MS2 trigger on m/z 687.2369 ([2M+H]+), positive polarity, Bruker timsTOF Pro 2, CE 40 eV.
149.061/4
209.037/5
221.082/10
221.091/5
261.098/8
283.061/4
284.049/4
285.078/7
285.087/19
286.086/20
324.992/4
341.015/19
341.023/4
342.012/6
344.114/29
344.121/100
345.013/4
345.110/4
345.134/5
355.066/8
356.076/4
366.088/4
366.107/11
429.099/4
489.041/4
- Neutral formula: C18H15F2N3O2
- Main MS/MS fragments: 344.121 C18H16F2N3O2+
- Which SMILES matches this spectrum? CNC(=O)Cn1ccc2ccc(NC(=O)c3cccc(F)c3F)cc21
